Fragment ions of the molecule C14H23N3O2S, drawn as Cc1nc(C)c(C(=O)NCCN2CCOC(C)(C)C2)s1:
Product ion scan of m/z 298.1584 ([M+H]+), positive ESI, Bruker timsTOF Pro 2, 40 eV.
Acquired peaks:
strong (>30%): 183.059 140.017
medium (5-30%): 112.022 185.056
weak (<5%): 70.995 116.107
